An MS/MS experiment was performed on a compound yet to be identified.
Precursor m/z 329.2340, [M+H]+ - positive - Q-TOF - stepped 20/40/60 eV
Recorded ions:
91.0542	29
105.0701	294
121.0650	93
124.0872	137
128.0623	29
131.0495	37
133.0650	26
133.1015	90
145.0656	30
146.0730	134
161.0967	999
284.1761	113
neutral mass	328.2263
precursor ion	C19H29N4O+
fragments	161.0967 C11H13O+; 124.0872 C6H10N3+; 105.0701 C8H9+
diagnostic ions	91.0542 = benzyl/tropylium
formula	C19H28N4O
rdbe	8
groups	secondary amine; tertiary amine; benzene ring; pyrazole
smiles	Cc1ccc2c(c1)OCCCC2NCC(c1cnn(C)c1)N(C)C
